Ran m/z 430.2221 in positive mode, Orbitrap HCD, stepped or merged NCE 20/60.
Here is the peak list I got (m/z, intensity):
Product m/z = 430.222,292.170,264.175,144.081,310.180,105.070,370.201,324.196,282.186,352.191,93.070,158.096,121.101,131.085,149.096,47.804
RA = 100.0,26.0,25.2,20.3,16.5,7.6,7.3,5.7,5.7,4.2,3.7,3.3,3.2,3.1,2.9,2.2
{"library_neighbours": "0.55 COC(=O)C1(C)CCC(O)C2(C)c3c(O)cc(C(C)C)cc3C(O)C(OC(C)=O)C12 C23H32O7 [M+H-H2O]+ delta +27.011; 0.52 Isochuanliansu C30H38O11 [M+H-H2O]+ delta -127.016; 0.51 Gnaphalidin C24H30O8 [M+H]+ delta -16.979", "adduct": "[M+H]+", "formula": "C24H31NO6", "precursor_ion": "C24H32NO6+", "fragments": "370.201 C22H28NO4+, 352.191 C22H26NO3+, 324.196 C21H26NO2+, 310.180 C20H24NO2+, 292.170 C20H22NO+, 282.186 C19H24NO+, 264.175 C19H22N+, 93.070 C7H9+", "neutral_losses": "C2H4O2 (acetic acid) to 370.201", "class": "Lipids and lipid-like molecules / Prenol lipids", "smiles": "C=C1CC23CC4C5C6(C)CC(OC(C)=O)CC57C2C(O)C1C(OC(C)=O)C3(O)C7N4C6", "name": "Guan-fu base A"}
